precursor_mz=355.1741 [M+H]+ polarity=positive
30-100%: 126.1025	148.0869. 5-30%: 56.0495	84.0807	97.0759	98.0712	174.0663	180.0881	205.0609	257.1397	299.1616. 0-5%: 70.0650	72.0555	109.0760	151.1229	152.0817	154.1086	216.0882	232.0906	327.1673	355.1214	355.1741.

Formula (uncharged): C15H18N10O. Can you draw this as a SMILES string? Cc1nnnn1-c1cccc(NC(=O)NC2CCc3nnnn3CC2)c1. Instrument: Orbitrap ID-X. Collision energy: NCE 15%.
